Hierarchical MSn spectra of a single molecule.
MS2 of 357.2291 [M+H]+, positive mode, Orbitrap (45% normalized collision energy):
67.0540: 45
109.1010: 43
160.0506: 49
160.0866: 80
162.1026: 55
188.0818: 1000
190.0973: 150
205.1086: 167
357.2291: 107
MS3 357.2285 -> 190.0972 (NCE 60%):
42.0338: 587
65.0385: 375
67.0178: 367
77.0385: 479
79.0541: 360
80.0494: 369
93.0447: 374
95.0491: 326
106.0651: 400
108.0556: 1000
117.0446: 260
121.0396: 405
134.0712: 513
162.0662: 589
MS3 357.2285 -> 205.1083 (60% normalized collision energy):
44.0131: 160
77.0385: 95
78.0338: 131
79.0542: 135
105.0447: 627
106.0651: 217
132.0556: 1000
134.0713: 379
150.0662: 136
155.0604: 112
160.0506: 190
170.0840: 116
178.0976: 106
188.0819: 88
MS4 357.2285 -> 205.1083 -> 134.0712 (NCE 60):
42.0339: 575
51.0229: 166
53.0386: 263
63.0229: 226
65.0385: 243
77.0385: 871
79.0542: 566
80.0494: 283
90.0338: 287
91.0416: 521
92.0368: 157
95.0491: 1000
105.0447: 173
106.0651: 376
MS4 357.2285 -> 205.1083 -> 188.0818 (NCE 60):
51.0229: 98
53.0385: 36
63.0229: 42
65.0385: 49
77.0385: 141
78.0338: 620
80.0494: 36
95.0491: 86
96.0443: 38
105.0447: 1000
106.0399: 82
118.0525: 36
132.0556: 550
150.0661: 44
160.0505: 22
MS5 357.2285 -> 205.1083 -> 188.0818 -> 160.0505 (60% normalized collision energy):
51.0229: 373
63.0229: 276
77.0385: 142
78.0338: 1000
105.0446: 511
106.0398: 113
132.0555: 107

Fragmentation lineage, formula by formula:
C20H29N4O2+ -(C10H17NO)-> C10H12N3O+
C20H29N4O2+ -(C10H16O)-> C10H13N4O+ -(C3H5NO)-> C7H8N3+
C20H29N4O2+ -(C10H16O)-> C10H13N4O+ -(H3N)-> C10H10N3O+ -(C2H4)-> C8H6N3O+
Formula	C20H28N4O2
Smiles	CCn1ncc2cc(C(=O)NC3CCC4(CCOCC4)CC3)c(C)nc21
